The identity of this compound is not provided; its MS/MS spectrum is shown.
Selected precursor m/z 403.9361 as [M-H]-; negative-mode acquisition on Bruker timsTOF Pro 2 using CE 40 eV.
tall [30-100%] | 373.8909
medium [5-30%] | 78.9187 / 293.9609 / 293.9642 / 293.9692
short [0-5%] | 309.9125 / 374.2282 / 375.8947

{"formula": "C14H13BrClNO4S", "smiles": "COc1cc(NS(=O)(=O)c2ccccc2Br)c(OC)cc1Cl"}
